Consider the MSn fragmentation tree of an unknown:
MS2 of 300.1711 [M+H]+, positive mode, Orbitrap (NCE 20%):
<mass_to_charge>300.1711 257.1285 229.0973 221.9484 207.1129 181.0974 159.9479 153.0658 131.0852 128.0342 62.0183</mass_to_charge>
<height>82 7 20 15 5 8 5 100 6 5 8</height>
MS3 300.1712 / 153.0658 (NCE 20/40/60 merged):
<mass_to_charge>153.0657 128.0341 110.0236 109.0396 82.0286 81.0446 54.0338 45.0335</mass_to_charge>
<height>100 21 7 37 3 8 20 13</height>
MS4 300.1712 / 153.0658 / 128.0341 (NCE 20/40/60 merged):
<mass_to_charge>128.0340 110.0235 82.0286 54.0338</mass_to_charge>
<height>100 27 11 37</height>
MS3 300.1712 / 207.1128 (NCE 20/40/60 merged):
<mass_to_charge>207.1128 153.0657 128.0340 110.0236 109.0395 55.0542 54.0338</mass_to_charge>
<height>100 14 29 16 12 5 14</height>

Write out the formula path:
C17H22N3O2+, minus C10H13N gives C7H9N2O2+
C17H22N3O2+, minus C6H7N gives C11H15N2O2+
FORMULA	C17H21N3O2
SMILES	CCC1CN(c2ccccc2)CCN1C(=O)c1coc(C)n1
